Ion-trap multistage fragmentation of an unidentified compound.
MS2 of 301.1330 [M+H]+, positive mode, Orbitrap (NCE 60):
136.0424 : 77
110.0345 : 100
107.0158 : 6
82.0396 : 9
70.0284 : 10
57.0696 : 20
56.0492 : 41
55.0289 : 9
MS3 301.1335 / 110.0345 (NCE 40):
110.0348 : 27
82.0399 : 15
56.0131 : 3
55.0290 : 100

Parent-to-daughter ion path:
C12H21N4O3S+, minus C8H17NO2S gives C4H4N3O+
{"formula": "C12H20N4O3S", "smiles": "CC(C)(C)n1cc(NC(=O)N2CCS(=O)(=O)CC2)cn1"}
